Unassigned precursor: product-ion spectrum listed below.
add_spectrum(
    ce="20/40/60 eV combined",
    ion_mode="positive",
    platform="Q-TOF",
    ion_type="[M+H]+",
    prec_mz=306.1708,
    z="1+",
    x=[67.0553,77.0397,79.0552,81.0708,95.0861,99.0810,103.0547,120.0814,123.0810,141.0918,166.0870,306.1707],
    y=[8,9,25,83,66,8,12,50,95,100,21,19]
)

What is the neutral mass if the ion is [M+H]+? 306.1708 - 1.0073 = 305.1635 Da.
10 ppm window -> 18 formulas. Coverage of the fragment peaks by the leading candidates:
C17H23NO4 +2.7 ppm, 96%
C11H24N5O3P +6.1 ppm, 96%
C10H20FN7O3 +7.7 ppm, 96%
Fragment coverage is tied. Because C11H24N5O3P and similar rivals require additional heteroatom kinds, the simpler C17H23NO4 is chosen (+2.7 ppm; RDBE 7).
With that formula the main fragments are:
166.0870 C9H12NO2+, loss of C8H12O2
141.0918 C8H13O2+, loss of C9H11NO2
123.0810 C8H11O+, loss of C9H13NO3
120.0814 C8H10N+, loss of C9H14O4; phenylalanine immonium
103.0547 C8H7+, loss of C9H17NO4
95.0861 C7H11+, loss of C10H13NO4
81.0708 C6H9+, loss of C11H15NO4
79.0552 C6H7+, loss of C11H17NO4
77.0397 C6H5+, loss of C11H19NO4; phenyl
Fragment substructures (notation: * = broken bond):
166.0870 *NC(Cc1ccccc1)C(=O)O
141.0918 *C(=O)CCC1CCC(C)O1
120.0814 *NC(*)Cc1ccccc1
103.0547 *C(*)Cc1ccccc1
The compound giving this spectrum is (2S)-2-[3-(5-methyloxolan-2-yl)propanamido]-3-phenylpropanoic acid, C17H23NO4, SMILES c1cccc(CC(NC(=O)CCC2CCC(C)O2)C(=O)O)c1.
